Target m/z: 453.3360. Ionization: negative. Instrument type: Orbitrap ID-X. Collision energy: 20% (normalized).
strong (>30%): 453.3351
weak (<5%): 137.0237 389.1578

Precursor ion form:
[M-H]-
What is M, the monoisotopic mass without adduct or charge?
454.3447
Possible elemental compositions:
C18H44ClFN10 (+2.2 ppm), C30H46O3 (-3.1 ppm), C22H48ClFN4O2 (-3.8 ppm); 17 CHNOPSFCl formulas within 5 ppm
Formula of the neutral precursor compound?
C30H46O3
Structure, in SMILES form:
C(=O)(O)C12CCC(C(=C)C)C1C1CCC3C4(C)CCC(=O)C(C)(C)C4CCC3(C)C1(C)CC2
Proper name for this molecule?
Betulonic acid
